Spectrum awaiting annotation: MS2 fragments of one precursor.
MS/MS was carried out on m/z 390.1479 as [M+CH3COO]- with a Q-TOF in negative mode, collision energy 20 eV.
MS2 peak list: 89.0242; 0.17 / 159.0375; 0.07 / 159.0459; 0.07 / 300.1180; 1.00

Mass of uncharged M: 331.1332
Precursor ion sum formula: C19H21FN3O5-
What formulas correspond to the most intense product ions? 300.1180 C16H15FN3O2-
Ion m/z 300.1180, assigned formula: C16H15FN3O2-
What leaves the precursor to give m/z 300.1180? C3H6O3
What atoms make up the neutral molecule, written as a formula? C17H18FN3O3
RDB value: 10
What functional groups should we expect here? carboxylic acid; methoxy; tertiary amine; benzene ring; pyrimidine; aryl fluoride
Structure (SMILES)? C1Cc2nc(COC)ncc2CN1C(C(=O)O)c1ccccc1F
